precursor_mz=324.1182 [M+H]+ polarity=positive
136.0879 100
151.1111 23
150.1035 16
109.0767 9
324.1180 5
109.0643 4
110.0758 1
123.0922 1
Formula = C15H18FN3O2S
Groups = sulfonamide; benzene ring; pyrimidine; aryl fluoride
Smiles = Cc1cc(F)cc(S(=O)(=O)Nc2cnc(C(C)(C)C)nc2)c1
Instrument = Bruker timsTOF Pro 2
Collision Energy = 40 eV
Ccs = 179.6
